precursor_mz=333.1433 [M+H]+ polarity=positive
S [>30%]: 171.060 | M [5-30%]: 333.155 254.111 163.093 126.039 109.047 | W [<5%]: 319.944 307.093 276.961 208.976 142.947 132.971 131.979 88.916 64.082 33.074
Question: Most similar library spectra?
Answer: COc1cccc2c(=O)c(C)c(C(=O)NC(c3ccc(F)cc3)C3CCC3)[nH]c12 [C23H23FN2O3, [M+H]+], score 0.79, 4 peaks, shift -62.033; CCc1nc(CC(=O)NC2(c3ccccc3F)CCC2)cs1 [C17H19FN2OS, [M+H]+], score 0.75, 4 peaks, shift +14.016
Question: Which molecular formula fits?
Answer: C18H21FN2OS
Question: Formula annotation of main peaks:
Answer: 163.093 C11H12F+
Question: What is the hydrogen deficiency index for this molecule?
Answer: 9
Question: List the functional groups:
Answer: amide; benzene ring; thiazole; aryl fluoride
Question: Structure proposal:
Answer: C(C(=O)NC1(c2ccc(F)cc2)CCCC1)c1csc(CC)n1
Question: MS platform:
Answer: Bruker timsTOF Pro 2
Question: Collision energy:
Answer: 20 eV
Question: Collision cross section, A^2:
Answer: 256.6
